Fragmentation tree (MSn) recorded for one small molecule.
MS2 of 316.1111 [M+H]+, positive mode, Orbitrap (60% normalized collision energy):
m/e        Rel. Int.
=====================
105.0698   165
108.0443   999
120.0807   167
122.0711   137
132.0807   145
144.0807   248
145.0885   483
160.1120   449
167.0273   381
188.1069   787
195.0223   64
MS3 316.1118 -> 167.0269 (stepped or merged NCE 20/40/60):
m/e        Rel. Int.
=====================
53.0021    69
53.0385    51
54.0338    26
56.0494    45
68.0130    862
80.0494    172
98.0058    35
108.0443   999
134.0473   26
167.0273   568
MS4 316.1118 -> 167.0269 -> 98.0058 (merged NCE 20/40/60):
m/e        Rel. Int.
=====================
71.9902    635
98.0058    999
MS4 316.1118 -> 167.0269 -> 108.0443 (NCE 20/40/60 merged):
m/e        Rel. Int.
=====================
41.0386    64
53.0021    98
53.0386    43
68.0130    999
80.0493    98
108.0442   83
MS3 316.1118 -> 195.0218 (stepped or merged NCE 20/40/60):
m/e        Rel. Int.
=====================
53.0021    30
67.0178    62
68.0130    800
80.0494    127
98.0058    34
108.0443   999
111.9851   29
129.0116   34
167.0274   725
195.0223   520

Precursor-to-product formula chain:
C16H18N3O2S+ -(C9H11NO)-> C7H7N2OS+ -(C3H3NO)-> C4H4NS+
C16H18N3O2S+ -(C9H11NO)-> C7H7N2OS+ -(CHNS)-> C6H6NO+
C16H18N3O2S+ -(C8H11N)-> C8H7N2O2S+
Q: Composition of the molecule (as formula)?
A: C16H17N3O2S
Q: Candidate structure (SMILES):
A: Cc1cccc(C)c1NC(=O)CC1CSc2nccc(=O)n21
